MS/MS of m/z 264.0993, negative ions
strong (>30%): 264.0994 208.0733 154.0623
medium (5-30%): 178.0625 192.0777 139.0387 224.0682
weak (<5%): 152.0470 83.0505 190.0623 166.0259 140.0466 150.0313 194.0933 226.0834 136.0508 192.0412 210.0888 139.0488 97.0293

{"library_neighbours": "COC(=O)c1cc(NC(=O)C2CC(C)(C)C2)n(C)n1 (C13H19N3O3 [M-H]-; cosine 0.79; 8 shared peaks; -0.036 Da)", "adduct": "[M-H]-", "formula": "C12H15N3O4", "precursor_ion": "C12H14N3O4-", "fragments": "224.0682 C9H10N3O4-; 208.0733 C9H10N3O3-; 192.0777 C9H10N3O2-; 178.0625 C8H8N3O2-; 154.0623 C6H8N3O2-", "smiles": "C#CCOCCC(=O)Nc1cc(C(=O)OC)nn1C", "instrument": "Bruker timsTOF Pro 2", "collision_energy": "20/40/60 eV combined", "ccs": "167.4"}
